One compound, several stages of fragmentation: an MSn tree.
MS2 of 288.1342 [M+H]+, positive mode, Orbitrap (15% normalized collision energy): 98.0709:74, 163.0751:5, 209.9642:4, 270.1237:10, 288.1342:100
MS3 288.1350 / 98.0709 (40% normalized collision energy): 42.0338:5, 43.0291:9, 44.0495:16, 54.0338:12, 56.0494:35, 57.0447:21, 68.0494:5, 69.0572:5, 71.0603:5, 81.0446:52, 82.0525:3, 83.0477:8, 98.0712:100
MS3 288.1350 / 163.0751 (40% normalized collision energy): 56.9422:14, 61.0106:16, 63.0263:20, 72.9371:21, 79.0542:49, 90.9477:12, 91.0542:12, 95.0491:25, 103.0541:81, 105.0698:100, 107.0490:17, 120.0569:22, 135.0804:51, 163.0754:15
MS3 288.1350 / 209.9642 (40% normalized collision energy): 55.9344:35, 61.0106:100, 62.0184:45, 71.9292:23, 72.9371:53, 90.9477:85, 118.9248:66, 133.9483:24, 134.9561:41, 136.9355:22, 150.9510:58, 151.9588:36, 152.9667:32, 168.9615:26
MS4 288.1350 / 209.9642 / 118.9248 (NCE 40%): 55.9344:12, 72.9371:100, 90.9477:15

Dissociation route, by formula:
C15H18N3O3+, minus C11H10O3 gives C4H8N3+
C15H18N3O3+, minus C5H7N3O gives C10H11O2+
What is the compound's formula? C15H17N3O3. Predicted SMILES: O1CC(C(=O)Nc2cc(C)[nH]n2)Cc2cc(OC)ccc21.
